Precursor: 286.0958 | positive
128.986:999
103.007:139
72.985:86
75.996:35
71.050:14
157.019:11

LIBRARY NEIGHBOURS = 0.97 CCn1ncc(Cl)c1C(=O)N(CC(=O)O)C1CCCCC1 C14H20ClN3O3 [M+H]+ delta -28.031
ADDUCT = [M+H]+
CANDIDATE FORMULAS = C11H8FN9 (-0.5 ppm), C12H16ClN3O3 (+1.8 ppm), C8H9F2N9O (-4.5 ppm), C9H16FNO8 (+8.9 ppm), C13H19NO2S2 (+9.8 ppm); 30 CHNOPSFCl formulas within 10 ppm
FORMULA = C12H16ClN3O3
SMILES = CCn1ncc(Cl)c1C(=O)NC1(CC(=O)O)CCC1
INSTRUMENT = Bruker timsTOF Pro 2
COLLISION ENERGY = 60 eV
CCS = 163.9
